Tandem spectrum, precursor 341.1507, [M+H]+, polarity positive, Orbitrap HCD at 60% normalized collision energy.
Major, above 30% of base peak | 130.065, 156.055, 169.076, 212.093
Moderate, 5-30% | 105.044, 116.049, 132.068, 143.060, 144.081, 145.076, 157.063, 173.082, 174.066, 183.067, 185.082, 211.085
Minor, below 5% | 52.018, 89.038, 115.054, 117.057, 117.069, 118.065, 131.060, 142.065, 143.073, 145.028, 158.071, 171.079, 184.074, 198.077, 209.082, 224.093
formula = C20H16N6
smiles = c1ccc(-c2ccnc3nc(CCc4c[nH]c5ccccc45)nn23)nc1
